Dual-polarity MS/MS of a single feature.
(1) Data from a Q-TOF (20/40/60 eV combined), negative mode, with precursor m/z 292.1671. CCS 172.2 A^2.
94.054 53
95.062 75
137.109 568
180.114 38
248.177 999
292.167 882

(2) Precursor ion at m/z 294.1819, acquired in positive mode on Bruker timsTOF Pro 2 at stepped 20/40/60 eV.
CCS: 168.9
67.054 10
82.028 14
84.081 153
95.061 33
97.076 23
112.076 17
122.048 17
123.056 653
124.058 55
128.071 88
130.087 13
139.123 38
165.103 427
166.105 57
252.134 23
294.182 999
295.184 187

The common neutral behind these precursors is 293.1744 from 292.1671 as [M-H]-; 293.1746 from 294.1819 as [M+H]+.
- Based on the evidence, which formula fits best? C15H23N3O3
- Fragmentation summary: from the [M-H]- precursor, 248.177 C14H22N3O-, 180.114 C9H14N3O-, 137.109 C8H13N2-, 95.062 C5H7N2-, 94.054 C5H6N2-
- Structure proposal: CCCn1nc(C)c(C(=O)N2CCCC(C(=O)O)C2)c1C
- Proposed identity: 1-(3,5-dimethyl-1-propyl-1H-pyrazole-4-carbonyl)piperidine-3-carboxylic acid
